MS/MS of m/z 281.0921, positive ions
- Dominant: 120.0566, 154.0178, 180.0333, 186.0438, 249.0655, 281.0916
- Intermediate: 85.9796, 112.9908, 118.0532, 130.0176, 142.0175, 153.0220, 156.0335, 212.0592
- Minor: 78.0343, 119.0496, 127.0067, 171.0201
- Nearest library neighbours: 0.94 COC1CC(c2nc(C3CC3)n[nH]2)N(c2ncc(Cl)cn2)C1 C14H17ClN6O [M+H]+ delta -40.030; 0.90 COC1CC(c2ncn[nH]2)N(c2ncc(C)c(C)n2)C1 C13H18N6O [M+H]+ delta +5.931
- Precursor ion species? [M+H]+
- Molecule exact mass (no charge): 280.0839
- Composition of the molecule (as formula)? C11H13ClN6O
- Structure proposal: COC1CC(c2ncn[nH]2)N(c2ncc(Cl)cn2)C1
- MS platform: Bruker timsTOF Pro 2
- Energy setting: 20/40/60 eV combined
